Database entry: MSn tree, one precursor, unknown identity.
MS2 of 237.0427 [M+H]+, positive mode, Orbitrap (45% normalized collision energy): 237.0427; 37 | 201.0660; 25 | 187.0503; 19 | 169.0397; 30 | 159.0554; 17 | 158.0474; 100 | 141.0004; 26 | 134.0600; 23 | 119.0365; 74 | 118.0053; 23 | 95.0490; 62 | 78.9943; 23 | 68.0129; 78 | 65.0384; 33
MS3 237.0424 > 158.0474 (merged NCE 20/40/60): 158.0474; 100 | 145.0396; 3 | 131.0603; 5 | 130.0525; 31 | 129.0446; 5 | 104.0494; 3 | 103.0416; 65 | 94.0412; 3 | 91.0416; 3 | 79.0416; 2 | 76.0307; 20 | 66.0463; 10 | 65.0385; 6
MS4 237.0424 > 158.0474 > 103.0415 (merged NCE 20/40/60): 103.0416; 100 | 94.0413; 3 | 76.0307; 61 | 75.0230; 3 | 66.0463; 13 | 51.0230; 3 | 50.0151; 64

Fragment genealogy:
C11H10ClN2O2+ -(C2H4ClO)-> C9H6N2O+ -(C2HNO)-> C7H5N+
What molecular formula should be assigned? C11H9ClN2O2
Identify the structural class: Diazines / Pyridazines and derivatives
Any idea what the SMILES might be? COc1cc(Cl)nn(-c2ccccc2)c1=O
